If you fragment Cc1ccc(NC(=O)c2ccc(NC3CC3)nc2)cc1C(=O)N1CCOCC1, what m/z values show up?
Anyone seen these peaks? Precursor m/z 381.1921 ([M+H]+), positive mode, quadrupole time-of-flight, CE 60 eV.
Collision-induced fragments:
strong (>30%): 161.072
medium (5-30%): 78.035 106.066 118.054 132.069 133.077
weak (<5%): 79.055 121.040 131.061
